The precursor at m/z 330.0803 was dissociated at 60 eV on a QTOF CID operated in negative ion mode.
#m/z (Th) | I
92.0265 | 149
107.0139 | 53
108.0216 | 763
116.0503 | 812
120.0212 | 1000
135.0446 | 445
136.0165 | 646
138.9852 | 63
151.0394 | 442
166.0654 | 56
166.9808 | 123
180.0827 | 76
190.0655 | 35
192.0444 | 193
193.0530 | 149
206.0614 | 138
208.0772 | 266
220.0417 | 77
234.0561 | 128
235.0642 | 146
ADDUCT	[M-H]-
FORMULA	C17H17NO4S
RDBE	10
SMILES	S(=O)(=O)(Cc1ccc(C#N)cc1)c1cc(OC)c(OC)cc1C
